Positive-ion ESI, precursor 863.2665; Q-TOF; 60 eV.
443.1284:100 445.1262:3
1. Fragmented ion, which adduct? [2M+Na]+
2. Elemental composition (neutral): C17H28N2O6S2
